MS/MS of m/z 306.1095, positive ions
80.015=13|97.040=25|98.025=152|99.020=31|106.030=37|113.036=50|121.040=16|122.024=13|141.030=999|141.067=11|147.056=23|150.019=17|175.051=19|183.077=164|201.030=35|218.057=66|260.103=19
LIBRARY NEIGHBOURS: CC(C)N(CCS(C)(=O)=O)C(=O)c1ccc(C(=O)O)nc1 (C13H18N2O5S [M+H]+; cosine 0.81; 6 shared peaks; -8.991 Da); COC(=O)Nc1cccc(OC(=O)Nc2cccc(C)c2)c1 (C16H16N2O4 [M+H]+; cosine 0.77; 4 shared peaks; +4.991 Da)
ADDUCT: [M+H]+
FORMULA: C14H15N3O5
FRAGMENTS: 218.057 C10H8N3O3+; 183.077 C8H11N2O3+; 141.030 C5H5N2O3+; 113.036 C4H5N2O2+; 98.025 C4H4NO2+
RDBE: 9
NAME: 5-{[2,5-dioxo-1-(propan-2-yl)pyrrolidin-3-yl]carbamoyl}pyridine-2-carboxylic acid
SMILES: CC(C)N1C(=O)CC(NC(=O)c2ccc(C(=O)O)nc2)C1=O
INSTRUMENT: Bruker timsTOF Pro 2
COLLISION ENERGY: 40 eV
CCS: 181.7
